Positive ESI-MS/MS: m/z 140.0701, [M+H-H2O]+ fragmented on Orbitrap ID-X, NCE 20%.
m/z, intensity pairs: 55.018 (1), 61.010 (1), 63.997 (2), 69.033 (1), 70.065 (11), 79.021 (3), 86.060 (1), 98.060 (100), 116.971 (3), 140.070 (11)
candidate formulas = C7H11NO3 (-3.2 ppm)
formula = C7H11NO3
fragments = 98.060 C5H8NO+; 70.065 C4H8N+
